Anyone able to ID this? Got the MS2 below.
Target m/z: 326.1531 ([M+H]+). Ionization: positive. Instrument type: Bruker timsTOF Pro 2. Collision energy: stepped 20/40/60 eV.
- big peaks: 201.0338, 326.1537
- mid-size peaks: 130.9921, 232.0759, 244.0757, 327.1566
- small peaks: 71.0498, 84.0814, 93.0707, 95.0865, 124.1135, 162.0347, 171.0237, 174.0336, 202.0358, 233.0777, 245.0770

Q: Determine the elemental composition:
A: C15H23N3O3S
Q: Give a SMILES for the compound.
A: CN(C(C1CC1)C1CC1)S(=O)(=O)c1cnn(C2CCOC2)c1
